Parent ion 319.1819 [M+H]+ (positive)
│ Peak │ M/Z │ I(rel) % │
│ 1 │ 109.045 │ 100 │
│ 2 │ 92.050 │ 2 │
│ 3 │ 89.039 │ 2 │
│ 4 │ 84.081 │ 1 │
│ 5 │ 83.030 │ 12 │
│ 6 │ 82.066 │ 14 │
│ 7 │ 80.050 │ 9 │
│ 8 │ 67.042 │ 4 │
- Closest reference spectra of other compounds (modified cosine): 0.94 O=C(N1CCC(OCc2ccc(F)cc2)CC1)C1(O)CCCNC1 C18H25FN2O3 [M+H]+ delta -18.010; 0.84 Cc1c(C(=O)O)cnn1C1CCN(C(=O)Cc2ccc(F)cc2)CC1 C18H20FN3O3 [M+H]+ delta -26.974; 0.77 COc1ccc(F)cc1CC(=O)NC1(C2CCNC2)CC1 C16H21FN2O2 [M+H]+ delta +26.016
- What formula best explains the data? C18H23FN2O2
- Determine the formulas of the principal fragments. 109.045 C7H6F+; 82.066 C5H8N+; 80.050 C5H6N+; 67.042 C4H5N+
- Telltale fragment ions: 109.045 = fluorobenzyl
- How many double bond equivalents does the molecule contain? 8
- Compound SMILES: O=C(C1C2CNCC21)N1CCC(OCc2ccc(F)cc2)CC1
- Instrument: Bruker timsTOF Pro 2
- CE: 60 eV
- CCS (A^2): 178.6
